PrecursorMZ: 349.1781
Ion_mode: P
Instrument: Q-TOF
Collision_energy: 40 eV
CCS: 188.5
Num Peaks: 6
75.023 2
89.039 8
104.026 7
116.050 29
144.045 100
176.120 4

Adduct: [M+H]+. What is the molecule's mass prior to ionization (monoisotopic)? 348.1699. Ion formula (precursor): C19H21N6O+. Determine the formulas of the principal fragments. 176.120 C10H14N3+, 116.050 C8H6N+, 89.039 C7H5+. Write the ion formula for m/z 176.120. C10H14N3+. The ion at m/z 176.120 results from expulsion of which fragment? C9H7N3O. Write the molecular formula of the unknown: C19H20N6O. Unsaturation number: 13. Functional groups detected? amide, benzene ring, pyridine, pyrrolidine. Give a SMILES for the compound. n1cccc(N(C)C(=O)c2ccc(-n3ccnn3)cc2)c1N1CCCC1.
